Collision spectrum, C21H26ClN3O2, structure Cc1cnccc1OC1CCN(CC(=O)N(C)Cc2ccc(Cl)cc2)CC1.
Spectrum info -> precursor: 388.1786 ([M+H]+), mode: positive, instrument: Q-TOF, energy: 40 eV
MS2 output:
[(84.0813 : 49) [C5H10N+] (96.0815 : 574) [C6H10N+] (98.0964 : 48) [C6H12N+] (110.0603 : 38) [C6H8NO+] (124.0768 : 39) [C7H10NO+] (125.0161 : 1000) [C7H6Cl+] (153.1040 : 52) [C8H13N2O+] (162.0921 : 74) [C10H12NO+] (168.0586 : 45) [C9H11ClN+] (205.1346 : 105) (208.0895 : 60) (279.1250 : 37)]
CCS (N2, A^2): 196.5
